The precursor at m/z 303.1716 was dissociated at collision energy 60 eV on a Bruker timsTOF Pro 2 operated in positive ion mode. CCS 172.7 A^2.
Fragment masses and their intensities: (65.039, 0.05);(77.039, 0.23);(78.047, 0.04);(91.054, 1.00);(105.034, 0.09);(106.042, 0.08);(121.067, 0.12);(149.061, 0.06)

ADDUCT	[M+H-H2O]+
NEUTRAL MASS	320.1736
PRECURSOR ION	C17H23N2O3+
FRAGMENTS	121.067 C8H9O+, 106.042 C7H6O+, 105.034 C7H5O+, 91.054 C7H7+, 77.039 C6H5+
DIAGNOSTIC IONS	105.034 = benzoyl, 77.039 = phenyl
FORMULA	C17H24N2O4
RDBE	7
GROUPS	amide, alcohol, methoxy, benzene ring, piperidine
SMILES	CNC(=O)CC1(O)CCCN(C(=O)c2ccc(C)c(OC)c2)C1
NAME	2-[3-hydroxy-1-(3-methoxy-4-methylbenzoyl)piperidin-3-yl]-N-methylacetamide
